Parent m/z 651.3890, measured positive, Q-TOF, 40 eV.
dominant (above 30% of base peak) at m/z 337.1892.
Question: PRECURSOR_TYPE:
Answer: [2M+Na]+
Question: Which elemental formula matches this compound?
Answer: C19H26N2O2
Question: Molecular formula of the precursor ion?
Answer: C38H52N4NaO4+
Question: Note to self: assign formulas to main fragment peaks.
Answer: 337.1892 C19H26N2NaO2+
